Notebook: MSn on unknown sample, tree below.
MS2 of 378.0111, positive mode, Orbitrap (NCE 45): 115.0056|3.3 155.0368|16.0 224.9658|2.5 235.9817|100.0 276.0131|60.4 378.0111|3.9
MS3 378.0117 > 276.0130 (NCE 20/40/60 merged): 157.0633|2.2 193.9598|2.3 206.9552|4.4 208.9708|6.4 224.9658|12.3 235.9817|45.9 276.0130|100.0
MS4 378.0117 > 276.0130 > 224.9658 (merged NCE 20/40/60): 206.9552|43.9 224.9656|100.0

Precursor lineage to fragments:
C15H14BrClN5+ -(C3H3ClN2)-> C12H11BrN3+
{"adduct": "[M+H]+", "formula": "C15H13BrClN5", "smiles": "Clc1cnn(CC2CN(c3ncc4cc(Br)ccc4n3)C2)c1"}
